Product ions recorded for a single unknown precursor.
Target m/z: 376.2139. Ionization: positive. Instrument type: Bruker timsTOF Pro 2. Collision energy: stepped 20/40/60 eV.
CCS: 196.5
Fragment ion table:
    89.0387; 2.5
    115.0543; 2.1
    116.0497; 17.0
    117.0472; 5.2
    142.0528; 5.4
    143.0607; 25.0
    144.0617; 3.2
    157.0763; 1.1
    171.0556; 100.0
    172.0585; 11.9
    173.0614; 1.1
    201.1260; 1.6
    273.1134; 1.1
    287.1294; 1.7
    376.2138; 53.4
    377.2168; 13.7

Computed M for [M+H]+: 376.2139 - 1.0073 = 375.2066
How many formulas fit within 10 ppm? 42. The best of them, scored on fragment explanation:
C19H26FN5O2 -1.1 ppm, 80%
C22H25N5O +1.9 ppm, 82%
C20H30N3O2P -2.5 ppm, 80%
C21H30ClN3O -3.0 ppm, 80%
C19H29N5OS -7.1 ppm, 80%
Taking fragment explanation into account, C22H25N5O ranks highest (+1.9 ppm; RDBE 13).
MS2 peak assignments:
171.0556 C10H7N2O+, loss of C12H19N3
143.0607 C9H7N2+, loss of C13H19N3O
142.0528 C9H6N2+, loss of C13H20N3O
116.0497 C8H6N+, loss of C14H20N4O
We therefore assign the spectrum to CCN1CCN(c2ccccc2NC(=O)c2ccc(-n3cccn3)cc2)CC1, a compound of formula C22H25N5O.
